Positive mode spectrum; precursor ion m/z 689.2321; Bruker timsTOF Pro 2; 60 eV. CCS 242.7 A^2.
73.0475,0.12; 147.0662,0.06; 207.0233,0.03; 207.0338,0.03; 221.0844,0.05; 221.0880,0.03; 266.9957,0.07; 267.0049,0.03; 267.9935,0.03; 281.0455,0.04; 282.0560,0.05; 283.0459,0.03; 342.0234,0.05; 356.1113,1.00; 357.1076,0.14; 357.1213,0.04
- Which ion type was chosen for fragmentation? [2M+Na]+
- Molecular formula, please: C17H19NO6
- Can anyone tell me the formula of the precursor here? C34H38N2NaO12+
- Product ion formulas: 356.1113 C17H19NNaO6+
- Structural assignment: COC(=O)C(C)(C)NC(=O)Cc1cc(=O)oc2cc(OC)ccc12
- Compound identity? methyl 2-[2-(7-methoxy-2-oxo-2H-chromen-4-yl)acetamido]-2-methylpropanoate
